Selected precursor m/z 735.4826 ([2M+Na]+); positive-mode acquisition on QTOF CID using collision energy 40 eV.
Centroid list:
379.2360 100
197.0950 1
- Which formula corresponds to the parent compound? C22H32N2O2
- Assigned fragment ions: 379.2360 C22H32N2NaO2+
- Canonical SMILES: CC1CCC(NC(=O)C(C)N2CC3(CCOCC3)c3ccccc32)CC1
